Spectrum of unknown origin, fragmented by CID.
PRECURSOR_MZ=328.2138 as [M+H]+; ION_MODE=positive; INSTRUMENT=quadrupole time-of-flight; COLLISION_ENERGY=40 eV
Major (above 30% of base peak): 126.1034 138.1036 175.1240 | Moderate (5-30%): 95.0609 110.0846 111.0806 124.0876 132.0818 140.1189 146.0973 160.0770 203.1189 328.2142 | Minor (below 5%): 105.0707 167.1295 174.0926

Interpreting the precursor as [M+H]+ gives M = 328.2138 - 1.0073, i.e. 327.2065 Da.
Got 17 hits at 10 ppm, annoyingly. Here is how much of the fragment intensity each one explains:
C15H26FN5O2 -1.6 ppm, 88%
C18H25N5O +1.9 ppm, 96%
C16H30N3O2P -3.2 ppm, 88%
C15H29N5OS -8.4 ppm, 88%
Given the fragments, C18H25N5O is the most plausible formula (+1.9 ppm; RDBE 9).
Working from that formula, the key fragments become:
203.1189 C12H15N2O+, loss of C6H11N3
175.1240 C11H15N2+, loss of C7H11N3O
160.0770 C10H10NO+, loss of C8H16N4
138.1036 C7H12N3+, loss of C11H14N2O
132.0818 C9H10N+, loss of C9H16N4O
126.1034 C6H12N3+, loss of C12H14N2O
124.0876 C6H10N3+, loss of C12H16N2O
Fragment-to-structure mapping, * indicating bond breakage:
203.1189 *CN1CCNC(=O)C1c1ccccc1C
160.0770 *CNC(=O)C(*)c1ccccc1C
138.1036 *Cc1cnc(N(C)C)n1C
126.1034 *c1cnc(N(C)C)n1C
The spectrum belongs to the C18H25N5O compound Cc1ccccc1C1C(=O)NCCN1Cc1cnc(N(C)C)n1C.
